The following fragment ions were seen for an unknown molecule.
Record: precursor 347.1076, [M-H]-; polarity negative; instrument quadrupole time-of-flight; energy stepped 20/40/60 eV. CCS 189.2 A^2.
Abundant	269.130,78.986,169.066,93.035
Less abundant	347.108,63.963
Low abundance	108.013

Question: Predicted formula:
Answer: C17H20N2O4S
Question: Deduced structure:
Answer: CN(CC(=O)NCc1ccc(Oc2ccccc2)cc1)S(C)(=O)=O
Question: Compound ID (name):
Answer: 2-(N-methylmethanesulfonamido)-N-[(4-phenoxyphenyl)methyl]acetamide
